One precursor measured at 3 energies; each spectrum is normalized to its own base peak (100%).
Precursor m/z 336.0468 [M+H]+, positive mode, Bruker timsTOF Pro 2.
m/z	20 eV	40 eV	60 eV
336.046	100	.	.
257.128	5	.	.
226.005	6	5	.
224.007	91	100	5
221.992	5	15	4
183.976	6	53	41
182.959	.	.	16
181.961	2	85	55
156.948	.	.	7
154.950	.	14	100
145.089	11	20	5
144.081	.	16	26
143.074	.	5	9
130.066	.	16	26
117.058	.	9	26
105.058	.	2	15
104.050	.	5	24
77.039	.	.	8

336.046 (C13H15BrN5O+) dominates at low energy and 154.950 (C6H4Br+) at high energy.
fragments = 224.007 C10H11BrN+, 221.992 C10H9BrN+, 183.976 C7H7BrN+, 181.961 C7H5BrN+, 154.950 C6H4Br+, 145.089 C10H11N+, 144.081 C10H10N+, 130.066 C9H8N+
formula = C13H14BrN5O
smiles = O=C(NC1CCN(c2ccccc2Br)C1)c1c[nH]nn1
